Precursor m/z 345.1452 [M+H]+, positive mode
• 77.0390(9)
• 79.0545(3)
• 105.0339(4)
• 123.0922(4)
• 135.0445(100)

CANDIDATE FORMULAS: C11H20N8O3S (0.0 ppm), C18H20N2O5 (+2.0 ppm), C16H25O6P (-2.8 ppm), C18H23ClF2O2 (+7.1 ppm), C14H21F5N2S (+9.8 ppm); 71 CHNOPSFCl formulas within 10 ppm
FORMULA: C18H20N2O5
SMILES: O=C(O)c1coc(CN(Cc2ccc3c(c2)OCO3)C2CCCC2)n1
INSTRUMENT: Bruker timsTOF Pro 2
COLLISION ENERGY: 20/40/60 eV combined
CCS: 179.1
